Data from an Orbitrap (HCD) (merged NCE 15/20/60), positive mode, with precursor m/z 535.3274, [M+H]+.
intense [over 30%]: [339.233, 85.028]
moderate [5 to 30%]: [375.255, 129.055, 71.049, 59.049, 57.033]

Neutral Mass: 534.3193
Precursor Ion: C30H47O8+
Fragments: 375.255 C23H35O4+, 339.233 C23H31O2+, 85.028 C4H5O2+
Formula: C30H46O8
Rdbe: 8
Class: Steroids and steroid derivatives / Steroid lactones
Np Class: Terpenoids; Steroids
Groups: lactone, alcohol, methoxy, steroid-type tetracycle
Smiles: COC1C(O)C(C)OC(OC2CCC3(C)C(CCC4C3CCC3(C)C(C5=CC(=O)OC5)CCC43O)C2)C1O
Name: Neriifolin
